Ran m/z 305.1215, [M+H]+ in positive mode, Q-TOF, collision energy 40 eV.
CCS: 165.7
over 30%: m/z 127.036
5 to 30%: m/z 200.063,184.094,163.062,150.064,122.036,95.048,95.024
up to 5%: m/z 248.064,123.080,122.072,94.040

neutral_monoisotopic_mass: 304.1136
Precursor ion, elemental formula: C15H15F2N4O+
Assign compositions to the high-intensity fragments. 248.064 C12H8F2N3O+; 184.094 C10H12F2N+; 163.062 C7H7N4O+; 127.036 C7H5F2+; 122.036 C5H4N3O+
Fragment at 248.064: C12H8F2N3O+
Neutral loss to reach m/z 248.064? C3H7N
Chemical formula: C15H14F2N4O
Note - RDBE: 10
Which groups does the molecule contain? amide; aniline nitrogen; benzene ring; pyrimidine; aryl fluoride
Molecule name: 4-amino-N-cyclopropyl-N-[(2,6-difluorophenyl)methyl]pyrimidine-5-carboxamide
Structural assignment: Nc1ncncc1C(=O)N(Cc1c(F)cccc1F)C1CC1
